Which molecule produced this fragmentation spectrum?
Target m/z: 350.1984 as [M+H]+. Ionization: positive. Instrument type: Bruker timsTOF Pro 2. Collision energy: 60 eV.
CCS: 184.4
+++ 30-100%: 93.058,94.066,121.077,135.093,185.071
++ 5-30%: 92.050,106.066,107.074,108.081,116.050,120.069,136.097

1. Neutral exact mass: 349.1903
2. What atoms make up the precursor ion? C20H24N5O+
3. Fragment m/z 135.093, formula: C8H11N2+
4. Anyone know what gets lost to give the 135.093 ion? C12H13N3O
5. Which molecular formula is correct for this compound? C20H23N5O
6. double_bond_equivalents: 12
7. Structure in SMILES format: Cc1cc(C(=O)N(C)Cc2ccc(N(C)C)nc2)nn1-c1ccccc1
